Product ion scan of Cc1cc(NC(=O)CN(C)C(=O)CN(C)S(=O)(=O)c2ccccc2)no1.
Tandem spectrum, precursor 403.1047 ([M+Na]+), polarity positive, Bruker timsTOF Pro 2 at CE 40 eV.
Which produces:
m=113.072 i=19 [C5H9N2O+]
m=141.067 i=16
m=162.041 i=70
m=163.048 i=100 [C6H8N2NaO2+]
m=164.056 i=67
m=190.059 i=19 [C7H9N3NaO2+]
m=192.075 i=40 [C7H11N3NaO2+]
m=247.083 i=15
m=252.026 i=7
m=252.032 i=36 [C11H10NO4S+]
m=261.095 i=12
m=262.107 i=8
m=305.054 i=8
m=332.060 i=10
m=332.072 i=20
m=403.108 i=52 [C16H20N4NaO5S+]
Ion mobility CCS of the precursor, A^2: 188.0
